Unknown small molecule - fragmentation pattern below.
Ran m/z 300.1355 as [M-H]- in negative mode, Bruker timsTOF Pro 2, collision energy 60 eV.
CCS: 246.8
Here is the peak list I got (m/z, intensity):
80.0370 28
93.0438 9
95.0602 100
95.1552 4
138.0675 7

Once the [M-H]- adduct is accounted for, M = 300.1355 + 1.0073 = 301.1428 Da.
formula_candidates=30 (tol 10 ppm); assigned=C16H19N3O3; error=+0.4 ppm; rdbe=9
Observed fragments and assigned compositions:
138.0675 C6H8N3O-, loss of C10H10O2
95.0602 C5H7N2-, loss of C11H11NO3
Hence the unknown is Cc1c(C(=O)NCC(C)(C(=O)O)c2ccccc2)cnn1C, corresponding to C16H19N3O3.
Stereo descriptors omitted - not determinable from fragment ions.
